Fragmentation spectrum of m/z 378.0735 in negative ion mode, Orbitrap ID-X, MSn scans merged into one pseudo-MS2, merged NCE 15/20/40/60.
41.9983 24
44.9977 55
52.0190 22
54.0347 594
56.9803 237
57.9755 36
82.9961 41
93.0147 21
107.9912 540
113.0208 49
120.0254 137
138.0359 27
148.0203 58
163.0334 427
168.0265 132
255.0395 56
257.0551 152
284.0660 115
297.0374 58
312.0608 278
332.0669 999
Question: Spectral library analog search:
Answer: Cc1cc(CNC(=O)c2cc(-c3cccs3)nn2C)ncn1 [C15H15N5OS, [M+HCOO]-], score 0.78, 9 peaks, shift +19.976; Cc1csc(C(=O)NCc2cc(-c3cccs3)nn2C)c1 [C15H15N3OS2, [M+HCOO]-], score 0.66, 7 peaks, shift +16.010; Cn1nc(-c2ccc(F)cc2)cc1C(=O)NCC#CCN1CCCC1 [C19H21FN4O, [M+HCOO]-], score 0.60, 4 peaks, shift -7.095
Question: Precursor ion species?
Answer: [M+HCOO]-
Question: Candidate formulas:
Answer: C18H11N3O4 (+1.0 ppm), C10H12F5N3O4 (+1.5 ppm), C16H13F2N3OS (+1.7 ppm), C13H14F3N3O2S (-1.8 ppm), C11H8F5N7 (-2.5 ppm); 38 CHNOPSFCl formulas within 5 ppm
Question: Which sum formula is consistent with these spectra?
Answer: C16H13F2N3OS
Question: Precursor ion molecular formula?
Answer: C17H14F2N3O3S-
Question: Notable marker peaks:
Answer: 41.9983 = cyanate
Question: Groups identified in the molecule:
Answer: amide, benzene ring, thiophene, pyrazole, aryl fluoride
Question: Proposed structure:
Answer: Cn1nc(-c2cccs2)cc1C(=O)NCc1ccc(F)cc1F
